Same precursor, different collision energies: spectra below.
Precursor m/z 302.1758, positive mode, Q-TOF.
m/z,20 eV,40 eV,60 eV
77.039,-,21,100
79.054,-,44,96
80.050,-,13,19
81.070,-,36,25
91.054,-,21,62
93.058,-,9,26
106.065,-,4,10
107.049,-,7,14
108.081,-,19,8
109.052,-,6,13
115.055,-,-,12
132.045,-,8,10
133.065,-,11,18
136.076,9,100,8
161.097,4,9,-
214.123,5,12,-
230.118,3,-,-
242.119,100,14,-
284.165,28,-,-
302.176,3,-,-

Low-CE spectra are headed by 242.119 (C15H16NO2+); high-CE spectra are headed by 77.039 (C6H5+).
Question: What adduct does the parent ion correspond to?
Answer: [M+H]+
Question: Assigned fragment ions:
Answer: 284.165 C18H22NO2+; 242.119 C15H16NO2+; 214.123 C14H16NO+; 136.076 C8H10NO+; 133.065 C9H9O+; 132.045 C8H6NO+; 115.055 C9H7+; 109.052 C6H7NO+
Question: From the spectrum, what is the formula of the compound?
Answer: C18H23NO3
Question: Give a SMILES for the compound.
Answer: CC(O)CCc1ccc(OCc2noc3c2CCCC3)cc1
